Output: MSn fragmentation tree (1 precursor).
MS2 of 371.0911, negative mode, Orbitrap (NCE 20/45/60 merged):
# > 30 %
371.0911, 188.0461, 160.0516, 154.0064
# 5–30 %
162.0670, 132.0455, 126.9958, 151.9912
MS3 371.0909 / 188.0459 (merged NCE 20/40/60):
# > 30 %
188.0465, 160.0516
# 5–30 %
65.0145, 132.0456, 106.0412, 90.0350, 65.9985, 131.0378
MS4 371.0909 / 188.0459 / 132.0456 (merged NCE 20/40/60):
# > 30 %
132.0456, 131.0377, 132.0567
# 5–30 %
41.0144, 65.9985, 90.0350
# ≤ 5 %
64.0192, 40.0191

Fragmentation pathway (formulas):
C18H16ClN4O3-, minus C9H10ClNO gives C9H6N3O2-, minus CN2O gives C8H6NO-
ADDUCT: [M-H]-
FORMULA: C18H17ClN4O3
SMILES: Cc1nc2cc[nH]n2c(=O)c1CC(=O)NC1CCOc2c(Cl)cccc21
